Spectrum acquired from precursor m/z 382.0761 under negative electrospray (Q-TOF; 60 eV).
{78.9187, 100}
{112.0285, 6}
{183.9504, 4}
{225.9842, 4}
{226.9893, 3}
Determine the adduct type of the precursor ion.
[M-H]-
What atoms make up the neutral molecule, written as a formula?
C16H22BrN3O3
Assign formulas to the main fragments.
112.0285 C4H4N2O2-, 78.9187 Br-
Proposed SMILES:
O1CCN(C(=O)NC(C(=O)NC)C(C)C)Cc2ccc(Br)cc21
